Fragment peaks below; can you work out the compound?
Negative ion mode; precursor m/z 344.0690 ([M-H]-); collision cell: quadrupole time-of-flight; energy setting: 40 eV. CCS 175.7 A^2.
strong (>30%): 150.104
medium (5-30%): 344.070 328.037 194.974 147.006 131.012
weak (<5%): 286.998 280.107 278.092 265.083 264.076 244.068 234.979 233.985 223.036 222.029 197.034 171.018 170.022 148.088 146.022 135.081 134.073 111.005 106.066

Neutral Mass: 345.0759
Precursor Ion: C14H13F3N3O2S-
Fragments: 328.037 C13H9F3N3O2S-, 194.974 C6H2F3O2S-, 150.104 C8H12N3-, 131.012 C6H2F3-
Formula: C14H14F3N3O2S
Rdbe: 8
Groups: aniline nitrogen; sulfonamide; benzene ring; aryl fluoride
Smiles: CC(C)(C)c1ccc(NS(=O)(=O)c2cc(F)c(F)c(F)c2)nn1
